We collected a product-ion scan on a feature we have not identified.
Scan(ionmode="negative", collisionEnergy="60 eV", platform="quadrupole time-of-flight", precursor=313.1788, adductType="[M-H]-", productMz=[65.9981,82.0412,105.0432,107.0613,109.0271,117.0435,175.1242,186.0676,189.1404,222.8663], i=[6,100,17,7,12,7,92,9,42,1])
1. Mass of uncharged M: 314.1855
2. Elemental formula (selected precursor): C16H21N6O-
3. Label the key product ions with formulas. 189.1404 C12H17N2-; 175.1242 C11H15N2-; 107.0613 C6H7N2-; 82.0412 C3H4N3-
4. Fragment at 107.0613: C6H7N2-
5. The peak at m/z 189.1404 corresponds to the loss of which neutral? C4H4N4O
6. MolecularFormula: C16H22N6O
7. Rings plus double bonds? 9
8. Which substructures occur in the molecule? amide; pyridine
9. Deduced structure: Cc1n[nH]nc1C(=O)NCc1ccnc(N2CCCCCC2)c1
